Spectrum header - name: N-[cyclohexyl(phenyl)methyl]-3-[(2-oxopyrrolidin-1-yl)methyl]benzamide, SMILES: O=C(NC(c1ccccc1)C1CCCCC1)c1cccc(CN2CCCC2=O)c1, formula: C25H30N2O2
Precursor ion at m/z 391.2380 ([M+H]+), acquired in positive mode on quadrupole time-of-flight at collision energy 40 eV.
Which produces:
Tall (over 30%): 91.0548 [C7H7+]	202.0866 [C12H12NO2+] | Medium (5 to 30%): 81.0703 [C6H9+]	95.0862 [C7H11+]	105.0705 [C8H9+]	117.0704 [C9H9+]	119.0500 [C8H7O+] | Short (up to 5%): 173.1327 [C13H17+]
Ion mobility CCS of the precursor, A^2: 198.9
